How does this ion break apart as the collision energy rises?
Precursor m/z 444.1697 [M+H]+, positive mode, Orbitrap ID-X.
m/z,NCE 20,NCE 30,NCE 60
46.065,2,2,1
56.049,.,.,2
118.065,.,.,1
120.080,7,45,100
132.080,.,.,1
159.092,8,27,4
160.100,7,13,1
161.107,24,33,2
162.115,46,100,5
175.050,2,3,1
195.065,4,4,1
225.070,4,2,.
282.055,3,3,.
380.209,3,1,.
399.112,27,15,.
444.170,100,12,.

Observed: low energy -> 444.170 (C21H26N5O4S+) base peak; high energy -> 120.080 (C8H10N+) base peak.
1. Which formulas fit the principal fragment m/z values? 399.112 C19H19N4O4S+; 162.115 C10H14N2+; 161.107 C10H13N2+; 160.100 C10H12N2+; 159.092 C10H11N2+; 120.080 C8H10N+
2. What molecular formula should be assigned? C21H25N5O4S
3. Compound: N,N-DIMETHYL-5-{5-METHYL-4-[(4-PHENYLPIPERAZIN-1-YL)SULFONYL]FURAN-2-YL}-1H-PYRAZOLE-4-CARBOXAMIDE
4. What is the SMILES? Cc1oc(-c2[nH]ncc2C(=O)N(C)C)cc1S(=O)(=O)N1CCN(c2ccccc2)CC1
